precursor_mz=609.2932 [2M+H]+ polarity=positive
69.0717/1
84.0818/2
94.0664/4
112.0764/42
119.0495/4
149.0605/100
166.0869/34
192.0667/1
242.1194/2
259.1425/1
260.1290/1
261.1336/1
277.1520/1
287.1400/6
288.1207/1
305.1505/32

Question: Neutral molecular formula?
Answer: C16H20N2O4
Question: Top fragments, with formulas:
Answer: 305.1505 C16H21N2O4+, 287.1400 C16H19N2O3+, 166.0869 C9H12NO2+, 149.0605 C9H9O2+, 112.0764 C6H10NO+
Question: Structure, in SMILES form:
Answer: O=C1CCCCC(C(=O)NCCc2ccc3c(c2)OCO3)N1
Question: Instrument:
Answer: Bruker timsTOF Pro 2
Question: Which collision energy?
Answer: 60 eV
Question: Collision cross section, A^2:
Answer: 237.1
